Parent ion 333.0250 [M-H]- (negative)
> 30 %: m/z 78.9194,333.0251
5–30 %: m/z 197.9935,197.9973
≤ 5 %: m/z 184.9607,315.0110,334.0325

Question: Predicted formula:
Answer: C15H15BrN2O2
Question: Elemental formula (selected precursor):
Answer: C15H14BrN2O2-
Question: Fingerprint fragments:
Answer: 78.9194 = bromide
Question: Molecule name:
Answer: N-(4-bromo-3-methylphenyl)-N,6-dimethyl-2-oxo-1,2-dihydropyridine-3-carboxamide
Question: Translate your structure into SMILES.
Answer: Cc1ccc(C(=O)N(C)c2ccc(Br)c(C)c2)c(=O)[nH]1
Question: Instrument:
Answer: Bruker timsTOF Pro 2
Question: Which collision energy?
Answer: 20/40/60 eV combined
Question: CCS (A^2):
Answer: 171.3
